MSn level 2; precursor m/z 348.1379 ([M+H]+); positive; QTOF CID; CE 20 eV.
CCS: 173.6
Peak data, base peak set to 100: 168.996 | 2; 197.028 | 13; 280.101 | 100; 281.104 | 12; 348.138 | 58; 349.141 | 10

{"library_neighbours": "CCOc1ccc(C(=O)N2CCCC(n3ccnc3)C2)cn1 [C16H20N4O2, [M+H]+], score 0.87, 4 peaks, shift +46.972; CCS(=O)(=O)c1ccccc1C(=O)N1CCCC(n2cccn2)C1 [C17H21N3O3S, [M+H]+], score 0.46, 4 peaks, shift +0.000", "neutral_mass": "347.1304", "formula": "C17H21N3O3S", "fragments": "280.101 C14H18NO3S+, 197.028 C9H9O3S+", "groups": "amide, sulfone, benzene ring, pyrrolidine, pyrazole", "smiles": "C(C1CCCN1C(=O)c1ccccc1S(=O)(=O)CC)n1cccn1"}
